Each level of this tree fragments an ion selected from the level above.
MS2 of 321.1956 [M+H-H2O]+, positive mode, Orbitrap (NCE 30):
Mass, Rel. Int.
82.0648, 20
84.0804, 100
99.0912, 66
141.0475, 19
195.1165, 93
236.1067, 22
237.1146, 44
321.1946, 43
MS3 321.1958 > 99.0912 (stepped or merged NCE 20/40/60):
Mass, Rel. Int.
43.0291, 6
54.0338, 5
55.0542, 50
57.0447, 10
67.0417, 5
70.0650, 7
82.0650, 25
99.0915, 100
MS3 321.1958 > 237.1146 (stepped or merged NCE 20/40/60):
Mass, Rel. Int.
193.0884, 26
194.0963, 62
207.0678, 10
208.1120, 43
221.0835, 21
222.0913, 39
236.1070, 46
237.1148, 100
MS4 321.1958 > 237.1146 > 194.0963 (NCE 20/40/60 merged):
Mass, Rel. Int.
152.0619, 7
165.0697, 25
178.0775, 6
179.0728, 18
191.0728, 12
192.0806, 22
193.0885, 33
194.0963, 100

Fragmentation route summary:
C21H25N2O+ -(C16H14O)-> C5H11N2+
C21H25N2O+ -(C5H10N)-> C16H15NO+ -(C2H3O)-> C14H12N+
Formula	C21H26N2O2
Smiles	c1c(C)cccc1C(O)(C(=O)NN1CCCCC1)c1cccc(C)c1
